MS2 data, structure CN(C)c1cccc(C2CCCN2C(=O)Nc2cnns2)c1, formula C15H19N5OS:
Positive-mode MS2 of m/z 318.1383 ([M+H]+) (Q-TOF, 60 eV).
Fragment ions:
m/z | Rel. Int. | label
91.0547 | 223 | C7H7+
130.0706 | 230 | 
134.0970 | 194 | C9H12N+
144.0814 | 752 | C10H10N+
146.0967 | 326 | C10H12N+
158.0971 | 1000 | C11H12N+
159.1043 | 581 | C11H13N+
160.1120 | 251 | C11H14N+
CCS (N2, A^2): 173.2
